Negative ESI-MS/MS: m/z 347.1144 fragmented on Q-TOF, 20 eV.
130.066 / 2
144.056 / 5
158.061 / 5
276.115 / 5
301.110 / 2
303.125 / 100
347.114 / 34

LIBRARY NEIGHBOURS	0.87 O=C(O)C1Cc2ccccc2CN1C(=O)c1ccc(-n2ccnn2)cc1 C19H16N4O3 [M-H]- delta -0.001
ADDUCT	[M-H]-
NEUTRAL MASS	348.1222
FORMULA	C19H16N4O3
NAME	2-[3-(1H-1,2,4-triazol-1-yl)benzoyl]-1,2,3,4-tetrahydroisoquinoline-3-carboxylic acid
SMILES	O=C(O)C1Cc2ccccc2CN1C(=O)c1cccc(-n2cncn2)c1
